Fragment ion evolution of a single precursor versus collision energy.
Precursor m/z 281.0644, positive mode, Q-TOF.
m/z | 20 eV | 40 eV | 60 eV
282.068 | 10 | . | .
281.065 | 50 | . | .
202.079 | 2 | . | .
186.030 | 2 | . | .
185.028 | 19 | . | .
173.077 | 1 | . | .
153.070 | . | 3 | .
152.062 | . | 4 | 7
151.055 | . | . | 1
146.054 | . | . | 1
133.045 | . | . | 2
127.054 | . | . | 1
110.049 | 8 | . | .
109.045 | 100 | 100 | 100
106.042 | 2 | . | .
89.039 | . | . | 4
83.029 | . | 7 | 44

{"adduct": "[M+H]+", "formula": "C14H13FO3S", "smiles": "CS(=O)(=O)c1ccc(OCc2ccccc2F)cc1", "name": "1-[(2-fluorophenyl)methoxy]-4-methanesulfonylbenzene"}
